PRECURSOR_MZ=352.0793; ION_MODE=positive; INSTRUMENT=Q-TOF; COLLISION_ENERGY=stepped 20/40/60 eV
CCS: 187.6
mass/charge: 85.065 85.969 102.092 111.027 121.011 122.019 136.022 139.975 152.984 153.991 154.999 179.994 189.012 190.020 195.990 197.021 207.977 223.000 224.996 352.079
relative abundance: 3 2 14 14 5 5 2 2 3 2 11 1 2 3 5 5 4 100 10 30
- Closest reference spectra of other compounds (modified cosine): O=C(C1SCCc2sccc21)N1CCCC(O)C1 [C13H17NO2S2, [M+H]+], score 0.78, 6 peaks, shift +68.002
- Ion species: [M+H]+
- Monoisotopic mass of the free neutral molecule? 351.0711
- Candidate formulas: C15H15ClFN5S (-0.1 ppm), C10H12F3N7O2S (-1.4 ppm), C15H17N3O3S2 (+2.5 ppm), C12H18F5NOS2 (-8.5 ppm), C20H17NOS2 (-8.9 ppm); 108 CHNOPSFCl formulas within 10 ppm
- State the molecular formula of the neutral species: C15H17N3O3S2
- Formula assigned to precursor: C15H18N3O3S2+
- Annotate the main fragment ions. 223.000 C9H7N2OS2+; 207.977 C8H4N2OS2+; 197.021 C8H9N2S2+; 102.092 C5H12NO+; 85.065 C5H9O+
- What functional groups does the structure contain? amide; thiophene; thiazole
- Enter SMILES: Cc1ccc(-c2csc(NC(=O)C(=O)NCC3CCCO3)n2)s1
